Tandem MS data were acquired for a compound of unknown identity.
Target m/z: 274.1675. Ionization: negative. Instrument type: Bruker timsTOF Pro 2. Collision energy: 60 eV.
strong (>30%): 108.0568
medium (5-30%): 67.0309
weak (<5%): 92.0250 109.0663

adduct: [M-H]-
formula: C14H21N5O
smiles: C=CCN1CCC(NC(=O)Nc2ccnc(C)n2)CC1
name: 3-(2-methylpyrimidin-4-yl)-1-[1-(prop-2-en-1-yl)piperidin-4-yl]urea
